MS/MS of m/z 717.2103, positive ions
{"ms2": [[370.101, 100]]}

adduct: [2M+Na]+
neutral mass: 347.1115
formula: C14H19F2N3O3S
instrument: Bruker timsTOF Pro 2
collision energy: 40 eV
ccs: 240.5
